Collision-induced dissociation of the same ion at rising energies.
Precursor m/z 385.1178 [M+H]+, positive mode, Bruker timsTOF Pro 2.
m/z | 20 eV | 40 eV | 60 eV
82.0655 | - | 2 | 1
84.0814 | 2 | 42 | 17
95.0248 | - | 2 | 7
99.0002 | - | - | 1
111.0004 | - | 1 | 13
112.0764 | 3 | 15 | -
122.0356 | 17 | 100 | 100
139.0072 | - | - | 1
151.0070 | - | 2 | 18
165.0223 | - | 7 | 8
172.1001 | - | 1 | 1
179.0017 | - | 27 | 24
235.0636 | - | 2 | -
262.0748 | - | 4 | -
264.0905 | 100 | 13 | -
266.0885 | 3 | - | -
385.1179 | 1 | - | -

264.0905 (C13H15ClN3O+) dominates at low energy and 122.0356 (C5H4N3O+) at high energy.
Which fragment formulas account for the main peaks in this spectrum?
264.0905 C13H15ClN3O+; 179.0017 C8H4ClN2O+; 151.0070 C7H4ClN2+; 122.0356 C5H4N3O+; 112.0764 C6H10NO+; 111.0004 C6H4Cl+; 84.0814 C5H10N+
Neutral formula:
C18H17ClN6O2
Canonical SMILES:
O=C(Nc1ccncn1)N1CCCC(c2nc(-c3ccc(Cl)cc3)no2)C1
